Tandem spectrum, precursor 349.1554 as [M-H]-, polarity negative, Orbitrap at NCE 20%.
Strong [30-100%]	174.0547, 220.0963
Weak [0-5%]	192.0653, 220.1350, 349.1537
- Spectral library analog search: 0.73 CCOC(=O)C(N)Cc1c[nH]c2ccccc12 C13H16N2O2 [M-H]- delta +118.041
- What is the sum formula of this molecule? C21H22N2O3
- Annotate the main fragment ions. 220.0963 C12H14NO3-, 192.0653 C10H10NO3-, 174.0547 C10H8NO2-
- Determine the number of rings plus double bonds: 12
- Write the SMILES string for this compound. O=C(NC(Cc1c[nH]c2ccccc12)C(=O)OCC)c1ccc(C)cc1
